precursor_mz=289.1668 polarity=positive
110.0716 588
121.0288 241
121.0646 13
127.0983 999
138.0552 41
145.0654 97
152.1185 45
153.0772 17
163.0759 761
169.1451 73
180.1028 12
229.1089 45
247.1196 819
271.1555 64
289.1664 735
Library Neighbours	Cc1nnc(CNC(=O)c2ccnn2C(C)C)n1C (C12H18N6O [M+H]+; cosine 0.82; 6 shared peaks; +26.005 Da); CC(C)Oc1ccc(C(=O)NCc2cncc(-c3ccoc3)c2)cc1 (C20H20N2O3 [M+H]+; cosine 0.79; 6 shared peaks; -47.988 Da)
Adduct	[M+H]+
Candidate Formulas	C15H20N4O2 (+3.1 ppm), C15H28OS2 (+4.7 ppm), C12H24N4O2S (-8.6 ppm); 16 CHNOPSFCl formulas within 10 ppm
Formula	C15H20N4O2
Fragments	247.1196 C12H15N4O2+, 163.0759 C10H11O2+, 127.0983 C5H11N4+, 121.0288 C7H5O2+, 110.0716 C5H8N3+
Smiles	CC(C)Oc1ccccc1C(=O)NCCc1nncn1C
Instrument	Bruker timsTOF Pro 2
Collision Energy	20 eV
Ccs	170.8
